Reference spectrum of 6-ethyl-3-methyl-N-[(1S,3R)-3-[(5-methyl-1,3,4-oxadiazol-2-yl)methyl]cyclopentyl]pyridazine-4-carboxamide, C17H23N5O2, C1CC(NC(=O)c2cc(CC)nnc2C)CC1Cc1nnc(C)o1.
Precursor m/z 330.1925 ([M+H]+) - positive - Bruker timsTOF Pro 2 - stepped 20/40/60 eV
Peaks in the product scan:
strong (>30%): 330.1938
medium (5-30%): 166.0980 121.0765 77.0391 149.0713 151.0853 123.0916 91.0547 108.0686 273.1715
weak (<5%): 93.0452 165.1024 99.0558 289.1668
Collision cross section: 179.4
